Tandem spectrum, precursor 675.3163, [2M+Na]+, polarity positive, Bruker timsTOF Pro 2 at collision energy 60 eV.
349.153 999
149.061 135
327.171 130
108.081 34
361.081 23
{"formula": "C19H22N2O3", "rdbe": "10", "groups": "amide; imide; benzene ring; piperidine", "smiles": "O=C(CN1C(=O)CC2(CCc3ccccc32)C1=O)N1CCCCC1"}
